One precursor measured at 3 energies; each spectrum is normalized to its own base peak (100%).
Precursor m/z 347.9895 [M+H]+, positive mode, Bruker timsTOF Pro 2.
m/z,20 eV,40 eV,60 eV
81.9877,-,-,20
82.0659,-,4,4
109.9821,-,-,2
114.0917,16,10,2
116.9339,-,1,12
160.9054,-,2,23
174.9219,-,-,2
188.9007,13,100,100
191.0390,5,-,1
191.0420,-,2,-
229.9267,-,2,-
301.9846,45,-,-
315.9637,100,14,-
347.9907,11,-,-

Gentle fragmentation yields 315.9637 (C11H11BrNO3S+) as the main ion, while stronger fragmentation makes 188.9007 (C5H2BrOS+) the main ion.
Determine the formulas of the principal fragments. 315.9637 C11H11BrNO3S+, 301.9846 C11H13BrNO2S+, 188.9007 C5H2BrOS+, 160.9054 C4H2BrS+, 114.0917 C6H12NO+, 81.9877 C4H2S+. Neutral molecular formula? C12H14BrNO4S. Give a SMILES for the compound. COCC1(C(=O)O)CCCN1C(=O)c1cc(Br)cs1.
